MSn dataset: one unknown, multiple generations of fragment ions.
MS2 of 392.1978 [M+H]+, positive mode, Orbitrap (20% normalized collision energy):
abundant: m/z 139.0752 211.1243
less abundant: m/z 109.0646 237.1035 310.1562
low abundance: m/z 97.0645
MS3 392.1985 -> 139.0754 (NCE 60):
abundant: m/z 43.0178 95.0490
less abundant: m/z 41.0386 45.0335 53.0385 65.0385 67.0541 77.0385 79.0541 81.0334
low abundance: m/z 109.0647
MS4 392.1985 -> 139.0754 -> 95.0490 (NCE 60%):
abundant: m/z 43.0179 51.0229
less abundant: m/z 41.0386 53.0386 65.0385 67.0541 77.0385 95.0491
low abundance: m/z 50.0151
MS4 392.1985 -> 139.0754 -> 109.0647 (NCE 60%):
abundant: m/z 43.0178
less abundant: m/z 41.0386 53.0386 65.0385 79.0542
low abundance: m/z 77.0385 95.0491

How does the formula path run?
C20H27FN3O4+ -(C12H16FN3O2)-> C8H11O2+ -(C2H4O)-> C6H7O+
C20H27FN3O4+ -(C12H16FN3O2)-> C8H11O2+ -(CH2O)-> C7H9O+
Identify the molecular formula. C20H26FN3O4
Any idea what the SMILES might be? COCC(NC(=O)N1CCN(c2ccc(F)c(OC)c2)CC1)c1ccc(C)o1
